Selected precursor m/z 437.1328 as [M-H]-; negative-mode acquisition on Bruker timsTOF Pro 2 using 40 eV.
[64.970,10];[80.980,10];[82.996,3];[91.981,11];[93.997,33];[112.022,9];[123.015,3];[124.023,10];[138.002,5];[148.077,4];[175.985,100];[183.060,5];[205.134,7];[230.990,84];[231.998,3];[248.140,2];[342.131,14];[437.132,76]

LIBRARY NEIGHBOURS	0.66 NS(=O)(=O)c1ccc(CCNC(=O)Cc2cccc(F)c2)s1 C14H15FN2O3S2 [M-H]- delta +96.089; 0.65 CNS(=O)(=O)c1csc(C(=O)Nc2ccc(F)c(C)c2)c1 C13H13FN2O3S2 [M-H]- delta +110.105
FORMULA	C19H26N4O4S2
FRAGMENTS	230.990 C7H7N2O3S2-, 175.985 C5H6NO2S2-, 93.997 CH4NO2S-
SMILES	CCN(Cc1ccc(C(=O)N(C)C)cc1)C(=O)NCc1ccc(S(=O)(=O)NC)s1
